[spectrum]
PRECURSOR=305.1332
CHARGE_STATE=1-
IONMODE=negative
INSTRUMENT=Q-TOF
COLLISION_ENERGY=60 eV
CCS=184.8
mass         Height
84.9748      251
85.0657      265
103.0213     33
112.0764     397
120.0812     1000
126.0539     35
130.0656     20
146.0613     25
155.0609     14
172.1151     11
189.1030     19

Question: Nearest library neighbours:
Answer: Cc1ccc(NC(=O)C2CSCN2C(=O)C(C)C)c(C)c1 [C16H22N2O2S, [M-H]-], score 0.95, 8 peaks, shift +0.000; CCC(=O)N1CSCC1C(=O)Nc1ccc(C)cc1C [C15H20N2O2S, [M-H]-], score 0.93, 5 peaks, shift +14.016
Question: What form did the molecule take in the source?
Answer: [M-H]-
Question: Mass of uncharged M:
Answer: 306.1402
Question: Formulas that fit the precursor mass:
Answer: C16H22N2O2S (+0.9 ppm), C11H17F3N6O (-3.6 ppm), C9H19FN8OS (+5.9 ppm), C8H21ClF2N6O2 (+7.2 ppm); 33 CHNOPSFCl formulas within 10 ppm
Question: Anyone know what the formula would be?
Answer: C16H22N2O2S
Question: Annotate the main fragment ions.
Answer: 126.0539 C6H8NO2-; 120.0812 C8H10N-; 112.0764 C6H10NO-; 85.0657 C5H9O-; 84.9748 C3HOS-
Question: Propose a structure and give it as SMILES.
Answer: Cc1cccc(NC(=O)C2CSCN2C(=O)C(C)C)c1C
